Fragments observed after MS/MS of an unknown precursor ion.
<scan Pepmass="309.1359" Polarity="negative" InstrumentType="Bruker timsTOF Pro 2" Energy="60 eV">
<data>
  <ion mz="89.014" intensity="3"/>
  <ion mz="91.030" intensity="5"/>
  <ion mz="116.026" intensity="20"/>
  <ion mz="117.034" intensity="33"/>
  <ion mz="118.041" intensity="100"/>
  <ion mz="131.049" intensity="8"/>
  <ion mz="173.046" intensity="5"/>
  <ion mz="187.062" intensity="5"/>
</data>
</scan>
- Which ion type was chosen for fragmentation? [M-H]-
- Neutral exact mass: 310.1430
- Identify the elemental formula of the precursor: C17H17N4O2-
- What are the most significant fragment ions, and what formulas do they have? 187.062 C9H7N4O-; 173.046 C8H5N4O-; 131.049 C9H7O-; 118.041 C6H4N3-; 116.026 C6H2N3-
- Looking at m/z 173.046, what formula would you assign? C8H5N4O-
- To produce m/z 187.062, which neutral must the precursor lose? C8H10O
- Formula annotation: C17H18N4O2
- Double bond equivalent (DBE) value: 11
- Which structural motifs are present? amide; alcohol; benzene ring; pyridine; imidazole
- SMILES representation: O=C(c1ccc2nc[nH]c2n1)N(CCO)CCc1ccccc1
